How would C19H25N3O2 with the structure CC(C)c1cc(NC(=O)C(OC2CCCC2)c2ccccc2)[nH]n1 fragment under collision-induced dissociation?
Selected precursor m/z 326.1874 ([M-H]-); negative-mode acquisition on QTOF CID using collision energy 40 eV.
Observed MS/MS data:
150.067/1.00 C7H8N3O-
124.087/0.14 C6H10N3-
135.043/0.09
134.036/0.05 C6H4N3O-
257.118/0.04 C14H15N3O2-
CCS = 191.9
